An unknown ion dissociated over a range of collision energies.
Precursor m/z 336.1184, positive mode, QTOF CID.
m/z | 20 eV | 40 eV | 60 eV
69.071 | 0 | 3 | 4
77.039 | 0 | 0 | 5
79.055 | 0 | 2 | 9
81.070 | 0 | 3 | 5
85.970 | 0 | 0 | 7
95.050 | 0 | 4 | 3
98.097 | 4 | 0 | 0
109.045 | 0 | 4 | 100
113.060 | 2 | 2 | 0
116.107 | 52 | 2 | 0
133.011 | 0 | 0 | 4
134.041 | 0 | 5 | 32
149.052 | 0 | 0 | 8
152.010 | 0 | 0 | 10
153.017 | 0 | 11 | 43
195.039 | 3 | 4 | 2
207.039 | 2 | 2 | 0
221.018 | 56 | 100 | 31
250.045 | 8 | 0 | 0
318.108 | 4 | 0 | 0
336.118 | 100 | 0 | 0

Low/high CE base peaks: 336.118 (C16H19FN3O2S+) / 109.045 (C7H6F+).
{"adduct": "[M+H]+", "formula": "C16H18FN3O2S", "smiles": "CC(C)(O)C1CN(C(=O)Nc2ncc(-c3ccccc3F)s2)C1"}
